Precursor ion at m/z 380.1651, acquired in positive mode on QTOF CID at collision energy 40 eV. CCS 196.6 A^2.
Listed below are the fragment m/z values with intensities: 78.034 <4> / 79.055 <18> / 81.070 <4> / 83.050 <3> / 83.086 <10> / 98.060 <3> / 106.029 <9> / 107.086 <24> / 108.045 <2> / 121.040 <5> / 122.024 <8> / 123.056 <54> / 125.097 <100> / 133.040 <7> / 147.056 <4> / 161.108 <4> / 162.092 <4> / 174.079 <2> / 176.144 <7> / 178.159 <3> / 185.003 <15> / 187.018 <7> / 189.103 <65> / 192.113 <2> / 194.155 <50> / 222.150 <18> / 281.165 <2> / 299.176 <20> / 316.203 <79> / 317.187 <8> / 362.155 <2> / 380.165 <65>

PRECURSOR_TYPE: [M+H]+. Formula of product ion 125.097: C8H13O+. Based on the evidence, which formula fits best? C18H25N3O4S. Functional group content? amide, sulfonamide, pyridine, morpholine. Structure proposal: CC1(C)CN(C(=O)c2ccc(S(N)(=O)=O)nc2)CC2(CC3CCC2C3)O1.
